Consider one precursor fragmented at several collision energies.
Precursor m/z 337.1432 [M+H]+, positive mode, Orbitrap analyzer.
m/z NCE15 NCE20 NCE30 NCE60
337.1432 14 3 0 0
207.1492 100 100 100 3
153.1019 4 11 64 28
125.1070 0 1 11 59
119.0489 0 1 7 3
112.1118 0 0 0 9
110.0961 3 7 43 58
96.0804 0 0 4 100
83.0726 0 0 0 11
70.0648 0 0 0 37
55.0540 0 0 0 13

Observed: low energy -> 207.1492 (C12H19N2O+) base peak; high energy -> 96.0804 (C6H10N+) base peak.
- Fragment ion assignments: 207.1492 C12H19N2O+, 153.1019 C8H13N2O+, 125.1070 C7H13N2+, 110.0961 C7H12N+, 96.0804 C6H10N+, 83.0726 C5H9N+, 70.0648 C4H8N+, 55.0540 C4H7+
- Molecular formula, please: C16H21ClN4O2
- Suggested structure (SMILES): O=C1C(N2CCC(Oc3ncc(Cl)cn3)CC2)CCN1C1CC1
